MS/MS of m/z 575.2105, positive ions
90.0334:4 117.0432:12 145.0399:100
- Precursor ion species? [2M+H]+
- What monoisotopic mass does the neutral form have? 287.1018
- Elemental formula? C13H13N5O3
- Assign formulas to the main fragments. 90.0334 C6H4N+
- Anyone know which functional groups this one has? carboxylic acid; amide; benzene ring; pyrrolidine
- Top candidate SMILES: O=C(O)C1CCN(C(=O)c2ccc(-n3cnnn3)cc2)C1
- Which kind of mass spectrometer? Bruker timsTOF Pro 2
- CE: 60 eV
- CCS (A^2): 221.7
